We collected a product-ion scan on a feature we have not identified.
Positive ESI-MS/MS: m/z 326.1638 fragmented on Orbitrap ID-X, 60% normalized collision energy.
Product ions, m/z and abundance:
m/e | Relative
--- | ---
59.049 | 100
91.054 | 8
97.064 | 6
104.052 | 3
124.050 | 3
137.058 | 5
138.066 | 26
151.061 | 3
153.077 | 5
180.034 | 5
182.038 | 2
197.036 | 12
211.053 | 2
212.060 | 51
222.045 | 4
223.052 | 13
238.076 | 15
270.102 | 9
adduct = [M+H]+
formula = C14H23N5O2S
smiles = n1(CCOC)c(SC(C)CC)nnc1-c1cn(C)nc1OC
